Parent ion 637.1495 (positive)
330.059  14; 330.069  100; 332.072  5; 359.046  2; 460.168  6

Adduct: [2M+Na]+
Formula: C14H14FN3O2S
Instrument: Bruker timsTOF Pro 2
Collision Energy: 20 eV
Ccs: 234.2
